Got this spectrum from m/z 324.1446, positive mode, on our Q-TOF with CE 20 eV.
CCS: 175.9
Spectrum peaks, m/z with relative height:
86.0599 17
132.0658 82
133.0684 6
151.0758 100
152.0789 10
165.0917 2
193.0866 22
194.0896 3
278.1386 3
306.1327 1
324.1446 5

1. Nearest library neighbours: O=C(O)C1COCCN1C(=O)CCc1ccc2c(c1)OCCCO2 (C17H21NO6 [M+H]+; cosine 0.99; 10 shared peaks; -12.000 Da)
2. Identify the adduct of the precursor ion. [M+H]+
3. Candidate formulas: C16H21NO6 (+1.3 ppm), C14H18FN5O3 (-6.3 ppm), C14H20F3NO4 (+8.9 ppm); 35 CHNOPSFCl formulas within 10 ppm
4. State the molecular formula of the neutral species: C16H21NO6
5. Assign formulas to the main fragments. 193.0866 C11H13O3+; 151.0758 C9H11O2+; 132.0658 C5H10NO3+; 86.0599 C4H8NO+
6. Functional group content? carboxylic acid, amide, methoxy, benzene ring, morpholine
7. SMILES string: COc1ccc(CCC(=O)N2CCOCC2C(=O)O)cc1OC
